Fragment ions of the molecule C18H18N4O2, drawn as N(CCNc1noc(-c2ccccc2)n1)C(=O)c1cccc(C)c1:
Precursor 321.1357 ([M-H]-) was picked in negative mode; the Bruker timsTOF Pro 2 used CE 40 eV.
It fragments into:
(120.0474, 0.075) [C7H6NO-], (145.0425, 1.000) [C8H5N2O-], (159.0573, 0.198) [C9H7N2O-]
